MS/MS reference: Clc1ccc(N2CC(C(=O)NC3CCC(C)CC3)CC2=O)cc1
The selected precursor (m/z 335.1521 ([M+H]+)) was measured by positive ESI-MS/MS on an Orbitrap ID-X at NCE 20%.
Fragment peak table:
[335.1520] 1000 | [140.0259] 561 | [239.0583] 481 | [196.1331] 425 | [100.0389] 101 | [97.1007] 87 |
[121.0648] 36
